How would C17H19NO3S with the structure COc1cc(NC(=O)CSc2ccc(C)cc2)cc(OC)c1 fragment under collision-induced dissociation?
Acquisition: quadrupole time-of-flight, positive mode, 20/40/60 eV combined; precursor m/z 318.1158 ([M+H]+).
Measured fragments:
<peaks>
<pt mz="77.038" i="26" assignment="C6H5+"/>
<pt mz="82.065" i="29"/>
<pt mz="91.054" i="50" assignment="C7H7+"/>
<pt mz="93.070" i="36" assignment="C7H9+"/>
<pt mz="96.044" i="52"/>
<pt mz="111.068" i="103" assignment="C6H9NO+"/>
<pt mz="122.036" i="32" assignment="C7H6O2+"/>
<pt mz="122.060" i="35" assignment="C7H8NO+"/>
<pt mz="123.068" i="34" assignment="C7H9NO+"/>
<pt mz="124.075" i="45" assignment="C7H10NO+"/>
<pt mz="137.042" i="486" assignment="C8H9S+"/>
<pt mz="139.055" i="91"/>
<pt mz="153.079" i="29" assignment="C8H11NO2+"/>
<pt mz="154.087" i="999" assignment="C8H12NO2+"/>
<pt mz="166.086" i="37" assignment="C9H12NO2+"/>
<pt mz="318.116" i="47" assignment="C17H20NO3S+"/>
</peaks>
CCS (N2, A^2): 174.8
